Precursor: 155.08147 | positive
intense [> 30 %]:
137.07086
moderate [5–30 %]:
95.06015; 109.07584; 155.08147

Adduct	[M+H]+
Formula	C7H10N2O2
Groups	carboxylic acid, pyrazole
Smiles	Cn1ccc(CCC(=O)O)n1
Instrument	Orbitrap ID-X
Collision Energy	NCE 15%
